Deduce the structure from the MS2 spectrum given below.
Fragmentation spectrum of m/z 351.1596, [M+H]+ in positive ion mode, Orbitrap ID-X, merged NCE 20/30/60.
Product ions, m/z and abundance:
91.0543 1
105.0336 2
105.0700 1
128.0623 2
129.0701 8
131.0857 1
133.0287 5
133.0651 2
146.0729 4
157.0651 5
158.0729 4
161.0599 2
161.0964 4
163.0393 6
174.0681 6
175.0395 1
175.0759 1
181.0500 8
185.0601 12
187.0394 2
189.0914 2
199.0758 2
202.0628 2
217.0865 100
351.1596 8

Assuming [M+H]+, what neutral mass results? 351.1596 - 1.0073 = 350.1523 Da.
5 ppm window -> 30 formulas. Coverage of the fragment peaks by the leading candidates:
C22H22O4 +1.5 ppm, 100%
C19H23FO5 -1.8 ppm, 100%
C16H23N4O3P +4.4 ppm, 95%
Tied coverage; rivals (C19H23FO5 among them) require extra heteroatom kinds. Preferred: C22H22O4, +1.5 ppm, RDBE 12.
Which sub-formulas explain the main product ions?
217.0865 C13H13O3+, loss of C9H10O
185.0601 C12H9O2+, loss of C10H14O2
174.0681 C11H10O2+, loss of C11H13O2
161.0964 C11H13O+, loss of C11H10O3
157.0651 C11H9O+, loss of C11H14O3
133.0287 C8H5O2+, loss of C14H18O2
129.0701 C10H9+, loss of C12H14O4
Fragment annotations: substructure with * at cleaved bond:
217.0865 *C(=O)c1ccc(OC)c2c1OC(C)(C)C=C2
185.0601 *C(=O)c1ccc(*)c2c1OC(C)(C)C=C2
161.0964 *c1ccc(*)c2c1C=CC(C)(C)O2
157.0651 *c1ccc(*)c2c1C=CC(C)(C)O2
We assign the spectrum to Millepachine, formula C22H22O4, SMILES COc1ccc(C=CC(=O)c2ccc(OC)c3c2OC(C)(C)C=C3)cc1.
Any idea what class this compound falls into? Organoheterocyclic compounds > Benzopyrans > 1-benzopyrans
